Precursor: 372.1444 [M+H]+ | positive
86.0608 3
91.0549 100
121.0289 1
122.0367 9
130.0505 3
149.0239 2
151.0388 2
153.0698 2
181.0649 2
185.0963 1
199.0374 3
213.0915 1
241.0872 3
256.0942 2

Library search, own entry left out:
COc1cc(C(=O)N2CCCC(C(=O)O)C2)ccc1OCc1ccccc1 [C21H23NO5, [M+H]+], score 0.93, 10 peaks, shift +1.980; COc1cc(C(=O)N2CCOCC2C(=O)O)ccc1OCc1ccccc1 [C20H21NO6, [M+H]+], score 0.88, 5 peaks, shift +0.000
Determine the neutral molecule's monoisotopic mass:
371.1369
Formula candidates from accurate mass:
C20H21NO6 (+0.6 ppm), C15H30ClNO3S2 (+4.2 ppm), C13H26NO9P (+7.0 ppm); 80 CHNOPSFCl formulas within 10 ppm
Write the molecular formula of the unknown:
C20H21NO6
Can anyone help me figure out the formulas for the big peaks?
241.0872 C15H13O3+, 122.0367 C7H6O2+, 91.0549 C7H7+
Lost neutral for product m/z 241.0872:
C5H9NO3
Chemical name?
4-[4-(benzyloxy)-3-methoxybenzoyl]morpholine-2-carboxylic acid
What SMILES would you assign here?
N1(C(=O)c2ccc(OCc3ccccc3)c(OC)c2)CCOC(C(=O)O)C1
Instrument:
Bruker timsTOF Pro 2
Energy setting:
40 eV
Collision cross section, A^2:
190.9
